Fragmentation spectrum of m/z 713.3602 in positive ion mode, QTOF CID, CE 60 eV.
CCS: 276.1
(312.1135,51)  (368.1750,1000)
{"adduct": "[2M+Na]+", "formula": "C19H24FN3O2", "fragments": "368.1750 C19H24FN3NaO2+"}
